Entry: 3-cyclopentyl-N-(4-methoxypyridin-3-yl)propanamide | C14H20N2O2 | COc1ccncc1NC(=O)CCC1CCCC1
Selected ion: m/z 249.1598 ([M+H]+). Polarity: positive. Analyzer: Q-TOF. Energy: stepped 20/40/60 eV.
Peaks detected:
69.045 2
79.054 2 C6H7+
82.053 2 C4H6N2+
83.037 11 C4H5NO+
94.029 4 C5H4NO+
110.048 61 C5H6N2O+
125.071 50 C6H9N2O+
249.160 100 C14H21N2O2+
CCS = 166.7
